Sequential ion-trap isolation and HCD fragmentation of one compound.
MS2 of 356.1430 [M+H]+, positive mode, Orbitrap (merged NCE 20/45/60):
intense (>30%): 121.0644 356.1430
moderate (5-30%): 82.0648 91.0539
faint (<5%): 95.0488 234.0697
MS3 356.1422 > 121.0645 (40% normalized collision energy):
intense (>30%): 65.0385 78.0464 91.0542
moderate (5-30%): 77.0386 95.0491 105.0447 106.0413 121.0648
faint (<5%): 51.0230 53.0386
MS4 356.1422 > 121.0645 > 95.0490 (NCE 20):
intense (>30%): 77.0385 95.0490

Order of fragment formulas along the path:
C19H22N3O2S+ -(C11H13N3OS)-> C8H9O+ -(C2H2)-> C6H7O+
FORMULA: C19H21N3O2S
SMILES: COc1cccc(CN2CCC(c3nnc(-c4ccsc4)o3)CC2)c1
